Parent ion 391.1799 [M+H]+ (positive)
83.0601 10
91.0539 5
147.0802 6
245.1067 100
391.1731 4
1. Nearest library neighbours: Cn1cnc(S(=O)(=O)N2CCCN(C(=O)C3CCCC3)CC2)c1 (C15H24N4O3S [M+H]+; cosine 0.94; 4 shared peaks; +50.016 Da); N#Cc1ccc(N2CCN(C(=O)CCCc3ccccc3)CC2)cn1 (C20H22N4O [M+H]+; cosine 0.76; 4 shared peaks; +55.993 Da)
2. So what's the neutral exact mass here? 390.1726
3. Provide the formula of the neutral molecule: C19H26N4O3S
4. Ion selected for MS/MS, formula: C19H27N4O3S+
5. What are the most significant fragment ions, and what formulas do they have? 245.1067 C9H17N4O2S+, 147.0802 C10H11O+, 91.0539 C7H7+, 83.0601 C4H7N2+
6. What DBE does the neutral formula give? 9
7. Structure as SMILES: Cn1cnc(S(=O)(=O)N2CCCN(C(=O)CCCc3ccccc3)CC2)c1
8. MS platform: Orbitrap ID-X
9. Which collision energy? NCE 30%
